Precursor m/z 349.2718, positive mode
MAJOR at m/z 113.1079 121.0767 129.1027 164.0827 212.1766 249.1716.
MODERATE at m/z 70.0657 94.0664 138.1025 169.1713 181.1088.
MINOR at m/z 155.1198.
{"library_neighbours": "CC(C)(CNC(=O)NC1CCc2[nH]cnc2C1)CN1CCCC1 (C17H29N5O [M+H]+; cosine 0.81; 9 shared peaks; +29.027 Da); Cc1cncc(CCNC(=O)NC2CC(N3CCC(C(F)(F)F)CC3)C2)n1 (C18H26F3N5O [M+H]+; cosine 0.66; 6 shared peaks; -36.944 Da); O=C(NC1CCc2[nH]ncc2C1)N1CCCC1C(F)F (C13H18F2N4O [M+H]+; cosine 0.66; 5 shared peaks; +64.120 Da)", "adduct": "[M+H]+", "formula": "C18H32N6O", "fragments": "249.1716 C13H21N4O+, 212.1766 C11H22N3O+, 129.1027 C6H13N2O+, 121.0767 C7H9N2+, 113.1079 C6H13N2+", "groups": "tertiary amine; urea; piperazine; imidazole", "smiles": "C1CN(C)CCN1CCC(C)(C)NC(=O)NC1CCc2[nH]cnc2C1", "instrument": "Bruker timsTOF Pro 2", "collision_energy": "40 eV", "ccs": "185.1"}
